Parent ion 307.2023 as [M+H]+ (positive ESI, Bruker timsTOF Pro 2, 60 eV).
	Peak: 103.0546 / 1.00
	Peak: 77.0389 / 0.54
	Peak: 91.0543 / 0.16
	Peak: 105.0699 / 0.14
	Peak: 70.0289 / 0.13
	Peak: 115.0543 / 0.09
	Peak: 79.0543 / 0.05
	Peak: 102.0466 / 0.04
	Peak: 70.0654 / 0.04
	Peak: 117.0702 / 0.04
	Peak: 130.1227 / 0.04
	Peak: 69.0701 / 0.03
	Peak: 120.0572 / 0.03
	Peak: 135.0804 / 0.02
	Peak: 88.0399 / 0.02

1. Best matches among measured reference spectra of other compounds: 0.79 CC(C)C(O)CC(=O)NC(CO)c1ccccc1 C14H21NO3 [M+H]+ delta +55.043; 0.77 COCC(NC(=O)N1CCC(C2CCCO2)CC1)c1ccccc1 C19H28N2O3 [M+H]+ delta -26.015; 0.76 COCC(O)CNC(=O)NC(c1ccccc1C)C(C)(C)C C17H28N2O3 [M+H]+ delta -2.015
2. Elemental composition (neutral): C17H26N2O3
3. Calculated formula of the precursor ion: C17H27N2O3+
4. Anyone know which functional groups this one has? methoxy; urea; benzene ring; morpholine
5. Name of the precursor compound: 2-ethyl-N-(2-methoxy-1-phenylethyl)-2-methylmorpholine-4-carboxamide
6. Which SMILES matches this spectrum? CCC1(C)CN(C(=O)NC(COC)c2ccccc2)CCO1
